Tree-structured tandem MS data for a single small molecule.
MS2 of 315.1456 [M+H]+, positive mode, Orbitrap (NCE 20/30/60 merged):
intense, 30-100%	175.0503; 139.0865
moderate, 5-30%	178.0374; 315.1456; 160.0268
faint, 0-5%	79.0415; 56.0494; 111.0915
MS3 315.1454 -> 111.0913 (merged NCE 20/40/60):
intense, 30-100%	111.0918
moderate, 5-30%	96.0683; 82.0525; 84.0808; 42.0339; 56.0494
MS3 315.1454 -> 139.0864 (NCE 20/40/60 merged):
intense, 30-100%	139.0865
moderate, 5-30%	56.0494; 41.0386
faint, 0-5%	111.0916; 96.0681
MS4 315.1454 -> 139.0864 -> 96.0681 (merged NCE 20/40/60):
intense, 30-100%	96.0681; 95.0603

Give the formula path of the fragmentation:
C16H19N4O3+ -(C10H8N2O3)-> C6H11N2+
C16H19N4O3+ -(C9H8N2O2)-> C7H11N2O+ -(C2H3O)-> C5H8N2+
1. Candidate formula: C16H18N4O3
2. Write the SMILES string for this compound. COc1cccn2ncc(C(=O)N3CCN(C4CC4)C(=O)C3)c12
